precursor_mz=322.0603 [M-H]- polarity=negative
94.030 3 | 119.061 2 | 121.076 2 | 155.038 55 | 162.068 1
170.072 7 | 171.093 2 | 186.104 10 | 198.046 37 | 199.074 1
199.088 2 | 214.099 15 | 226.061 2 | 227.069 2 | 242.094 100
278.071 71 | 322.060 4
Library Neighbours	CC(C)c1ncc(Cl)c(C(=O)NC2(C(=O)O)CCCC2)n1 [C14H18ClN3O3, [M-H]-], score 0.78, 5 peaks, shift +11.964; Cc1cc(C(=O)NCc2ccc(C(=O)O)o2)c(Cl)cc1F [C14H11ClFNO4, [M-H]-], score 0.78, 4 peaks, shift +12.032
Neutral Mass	323.0673
Candidate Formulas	C14H14ClN3O4 (+0.9 ppm), C12H18FNO4S2 (+4.5 ppm), C9H16F3NO6S (+7.8 ppm); 77 CHNOPSFCl formulas within 10 ppm
Formula	C14H14ClN3O4
Fragments	278.071 C13H13ClN3O2-, 242.094 C13H12N3O2-, 214.099 C12H12N3O-, 198.046 C8H9ClN3O-, 155.038 C7H8ClN2-
Neutral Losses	CO2 (carbon dioxide) to 278.071
Smiles	CC(C)c1ncc(Cl)c(C(=O)NCc2ccc(C(=O)O)o2)n1
Instrument	Bruker timsTOF Pro 2
Collision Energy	stepped 20/40/60 eV
Ccs	179.3
